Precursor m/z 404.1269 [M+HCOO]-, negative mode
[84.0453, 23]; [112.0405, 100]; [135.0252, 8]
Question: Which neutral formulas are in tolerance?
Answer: C18H18FN3O4 (+1.6 ppm), C10H25N5O5S2 (-2.8 ppm), C14H24ClF2NO5 (-6.7 ppm); 83 CHNOPSFCl formulas within 10 ppm
Question: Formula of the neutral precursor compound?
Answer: C18H18FN3O4
Question: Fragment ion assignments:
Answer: 135.0252 C8H4FO-; 112.0405 C5H6NO2-; 84.0453 C4H6NO-
Question: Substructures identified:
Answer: amide, lactam, benzene ring, furan, aryl fluoride
Question: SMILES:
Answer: C1C(C(=O)NC)CC(=O)N1C1CN(C(=O)c2cc3cccc(F)c3o2)C1
Question: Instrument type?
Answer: Bruker timsTOF Pro 2
Question: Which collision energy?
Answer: 40 eV
Question: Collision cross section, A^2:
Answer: 195.8
